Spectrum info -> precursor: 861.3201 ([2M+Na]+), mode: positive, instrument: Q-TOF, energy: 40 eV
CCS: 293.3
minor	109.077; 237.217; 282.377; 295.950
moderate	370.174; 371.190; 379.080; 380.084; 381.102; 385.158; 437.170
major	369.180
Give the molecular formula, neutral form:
C24H25N3O2S
Functional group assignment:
amide, lactam, benzene ring, thiazole
Candidate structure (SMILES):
Cc1ccc(-c2nc(CC(=O)NCc3ccc(N4CCCC4=O)cc3)cs2)c(C)c1
Molecule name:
2-[2-(2,4-dimethylphenyl)-1,3-thiazol-4-yl]-N-{[4-(2-oxopyrrolidin-1-yl)phenyl]methyl}acetamide
